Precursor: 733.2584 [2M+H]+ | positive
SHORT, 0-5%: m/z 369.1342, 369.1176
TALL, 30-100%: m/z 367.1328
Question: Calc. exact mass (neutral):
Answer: 366.1249
Question: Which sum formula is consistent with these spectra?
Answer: C17H22N2O5S
Question: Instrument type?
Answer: Bruker timsTOF Pro 2
Question: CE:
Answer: 20 eV
Question: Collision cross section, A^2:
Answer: 258.3
